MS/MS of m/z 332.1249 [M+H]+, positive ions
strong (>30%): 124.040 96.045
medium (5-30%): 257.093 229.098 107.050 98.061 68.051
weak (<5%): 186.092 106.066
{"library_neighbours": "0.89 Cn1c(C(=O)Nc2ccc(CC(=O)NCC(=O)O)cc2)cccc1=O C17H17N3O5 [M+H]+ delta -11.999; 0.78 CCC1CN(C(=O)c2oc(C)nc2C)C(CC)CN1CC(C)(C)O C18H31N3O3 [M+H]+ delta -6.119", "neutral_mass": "331.1168", "candidate_formulas": "C16H17N3O5 (+2.4 ppm), C13H21N3O5S (-7.8 ppm), C21H17NO3 (-9.7 ppm); 57 CHNOPSFCl formulas within 10 ppm", "formula": "C16H17N3O5", "neutral_losses": "C2H5NO2 (glycine) to 257.093", "smiles": "Cc1nc(C)c(C(=O)Nc2ccc(CC(=O)NCC(=O)O)cc2)o1", "instrument": "Bruker timsTOF Pro 2", "collision_energy": "40 eV", "ccs": "166.9"}
